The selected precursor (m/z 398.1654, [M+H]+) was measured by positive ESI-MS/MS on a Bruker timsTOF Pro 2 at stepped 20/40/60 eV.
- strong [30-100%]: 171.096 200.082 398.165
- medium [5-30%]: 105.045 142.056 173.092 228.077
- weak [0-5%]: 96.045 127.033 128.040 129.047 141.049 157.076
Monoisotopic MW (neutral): 397.1572
For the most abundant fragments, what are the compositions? 228.077 C12H10N3O2+, 200.082 C11H10N3O+, 171.096 C8H15N2S+, 142.056 C6H10N2S+, 127.033 C5H7N2S+, 105.045 C6H5N2+
m/z 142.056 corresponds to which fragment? C6H10N2S+
Which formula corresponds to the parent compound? C20H23N5O2S
Annotated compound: N-(5-ethyl-4-propyl-1,3-thiazol-2-yl)-2-[4-methyl-6-oxo-2-(pyridin-3-yl)-1,6-dihydropyrimidin-5-yl]acetamide
Canonical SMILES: c1(CCC)nc(NC(=O)Cc2c(C)nc(-c3cccnc3)[nH]c2=O)sc1CC
